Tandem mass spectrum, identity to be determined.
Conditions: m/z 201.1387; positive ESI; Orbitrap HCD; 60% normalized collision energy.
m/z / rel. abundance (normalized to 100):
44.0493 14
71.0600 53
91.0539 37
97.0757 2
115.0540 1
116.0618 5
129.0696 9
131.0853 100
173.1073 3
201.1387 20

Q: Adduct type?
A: [M+H]+
Q: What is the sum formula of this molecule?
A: C13H16N2
Q: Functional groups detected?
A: benzene ring
Q: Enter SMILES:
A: c1ccc2c(c1)CCCC2C1=NCCN1
Q: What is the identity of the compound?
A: Lopac-T-4264
